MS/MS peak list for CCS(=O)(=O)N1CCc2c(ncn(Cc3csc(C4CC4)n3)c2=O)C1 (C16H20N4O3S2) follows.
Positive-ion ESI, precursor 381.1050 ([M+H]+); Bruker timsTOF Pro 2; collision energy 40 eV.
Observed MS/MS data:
+++ (over 30%) | 138.0376 [C7H8NS+]
++ (5 to 30%) | 70.9951 / 140.0334
+ (up to 5%) | 68.0495
CCS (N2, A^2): 187.0
